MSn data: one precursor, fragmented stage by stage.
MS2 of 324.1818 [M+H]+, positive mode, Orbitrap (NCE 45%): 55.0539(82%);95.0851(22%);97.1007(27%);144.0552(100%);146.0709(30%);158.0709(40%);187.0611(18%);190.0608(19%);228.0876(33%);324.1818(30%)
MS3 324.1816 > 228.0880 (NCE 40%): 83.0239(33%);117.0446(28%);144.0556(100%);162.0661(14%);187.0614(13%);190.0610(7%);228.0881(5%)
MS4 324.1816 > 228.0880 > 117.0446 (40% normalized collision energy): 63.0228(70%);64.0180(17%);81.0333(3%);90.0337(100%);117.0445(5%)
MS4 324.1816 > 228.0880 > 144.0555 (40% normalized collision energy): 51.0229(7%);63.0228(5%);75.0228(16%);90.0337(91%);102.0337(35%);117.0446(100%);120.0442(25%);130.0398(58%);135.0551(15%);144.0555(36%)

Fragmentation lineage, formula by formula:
C18H22N5O+ -(C7H12)-> C11H10N5O+ -(C3H4N2O)-> C8H6N3+
Question: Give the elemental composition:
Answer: C18H21N5O
Question: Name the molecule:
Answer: N-(CYCLOHEXYLMETHYL)-4-(5-METHYL-1,3,4-OXADIAZOL-2-YL)PHTHALAZIN-1-AMINE
Question: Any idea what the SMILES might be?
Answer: Cc1nnc(-c2nnc(NCC3CCCCC3)c3ccccc23)o1
